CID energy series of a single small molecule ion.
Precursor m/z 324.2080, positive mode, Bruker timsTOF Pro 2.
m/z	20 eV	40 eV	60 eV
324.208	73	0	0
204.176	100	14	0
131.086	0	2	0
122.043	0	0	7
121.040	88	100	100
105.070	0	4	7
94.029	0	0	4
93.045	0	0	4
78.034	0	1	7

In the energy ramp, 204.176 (C14H22N+) starts as the base peak and 121.040 (C6H5N2O+) ends as it.
{"adduct": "[M+H]+", "fragments": "204.176 C14H22N+, 121.040 C6H5N2O+", "formula": "C20H25N3O", "smiles": "Cc1ccc(CCC2CCN(C(=O)Nc3cccnc3)CC2)cc1"}
